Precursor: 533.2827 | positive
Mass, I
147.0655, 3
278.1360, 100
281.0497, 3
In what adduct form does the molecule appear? [2M+Na]+
From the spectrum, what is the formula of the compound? C13H21NO4
Annotated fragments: 278.1360 C13H21NNaO4+
Can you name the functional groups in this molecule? carboxylic acid, amide, alcohol, piperidine
Structure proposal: C(C(=O)O)C1CCN(C(=O)C2(O)CCCC2)CC1
Which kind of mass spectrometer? Bruker timsTOF Pro 2
Collision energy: 20/40/60 eV combined
Collision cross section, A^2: 219.9
